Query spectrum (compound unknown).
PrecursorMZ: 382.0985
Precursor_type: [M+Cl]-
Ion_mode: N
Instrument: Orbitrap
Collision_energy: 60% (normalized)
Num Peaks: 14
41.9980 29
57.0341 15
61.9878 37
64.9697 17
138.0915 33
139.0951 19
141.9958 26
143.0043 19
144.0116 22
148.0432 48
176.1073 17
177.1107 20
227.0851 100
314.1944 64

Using [M+Cl]-, the arithmetic 382.0985 - 34.9694 gives 347.1291 Da for M.
Even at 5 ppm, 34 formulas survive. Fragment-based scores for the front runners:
C11H22N7O2PS -0.7 ppm, 70%
C10H18FN9O2S +0.8 ppm, 78%
C17H18FN3O4 +2.8 ppm, 69%
C15H20F3N3OS +3.4 ppm, 70%
C17H21N3O3S -3.6 ppm, 82%
Looks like C17H21N3O3S is the answer: fragments fit, -3.6 ppm, RDBE 9.
With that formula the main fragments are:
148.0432 C5H10NO2S-, loss of C12H11ClN2O
144.0116 C5H6NO2S-, loss of C12H15ClN2O
141.9958 C5H4NO2S-, loss of C12H17ClN2O
64.9697 HO2S-, loss of C17H20ClN3O
41.9980 CNO-, loss of C16H21ClN2O2S; cyanate
Pieces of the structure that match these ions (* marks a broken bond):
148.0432 *S(=O)(=O)N1CCCCC1
144.0116 *c1cc(S(*)(=O)=O)cn1C
141.9958 *c1cc(S(*)(=O)=O)cn1C
Top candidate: 1-METHYL-N-PHENYL-4-(PIPERIDINE-1-SULFONYL)-1H-PYRROLE-2-CARBOXAMIDE, C17H21N3O3S, SMILES Cn1cc(S(=O)(=O)N2CCCCC2)cc1C(=O)Nc1ccccc1
Be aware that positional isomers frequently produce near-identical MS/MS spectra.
